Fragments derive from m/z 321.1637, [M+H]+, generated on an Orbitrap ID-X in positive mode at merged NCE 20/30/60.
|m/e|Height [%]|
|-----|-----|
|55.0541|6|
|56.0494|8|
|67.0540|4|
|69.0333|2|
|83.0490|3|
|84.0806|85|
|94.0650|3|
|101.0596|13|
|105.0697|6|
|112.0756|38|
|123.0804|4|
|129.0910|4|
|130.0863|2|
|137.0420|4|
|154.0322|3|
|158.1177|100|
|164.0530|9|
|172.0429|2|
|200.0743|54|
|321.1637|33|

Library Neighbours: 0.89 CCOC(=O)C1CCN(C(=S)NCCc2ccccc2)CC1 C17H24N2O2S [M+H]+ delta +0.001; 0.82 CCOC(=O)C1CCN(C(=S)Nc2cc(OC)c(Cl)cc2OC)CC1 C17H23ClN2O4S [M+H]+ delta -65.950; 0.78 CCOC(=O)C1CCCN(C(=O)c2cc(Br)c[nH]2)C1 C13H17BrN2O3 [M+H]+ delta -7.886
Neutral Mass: 320.1558
Candidate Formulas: C17H24N2O2S (+1.8 ppm), C22H21FO (-3.8 ppm), C14H23ClF2N4 (-4.7 ppm); 16 CHNOPSFCl formulas within 5 ppm
Formula: C17H24N2O2S
Fragments: 200.0743 C9H14NO2S+; 158.1177 C8H16NO2+; 84.0806 C5H10N+
Diagnostic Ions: 84.0806 = tetrahydropyridinium (piperidine type)
Name: ethyl 1-[(3,5-dimethylanilino)carbothioyl]-3-piperidinecarboxylate
Smiles: CCOC(=O)C1CCCN(C(=S)Nc2cc(C)cc(C)c2)C1
